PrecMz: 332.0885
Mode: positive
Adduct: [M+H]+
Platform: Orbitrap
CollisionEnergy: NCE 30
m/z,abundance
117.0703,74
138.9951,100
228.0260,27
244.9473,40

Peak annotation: 228.0260 C10H11ClNOS+, 138.9951 C7H4ClO+, 117.0703 C9H9+. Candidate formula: C18H18ClNOS. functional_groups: amide, thioether, benzene ring, aryl chloride. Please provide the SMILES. O=C(c1ccccc1Cl)N1CCSC(c2ccccc2)CC1.
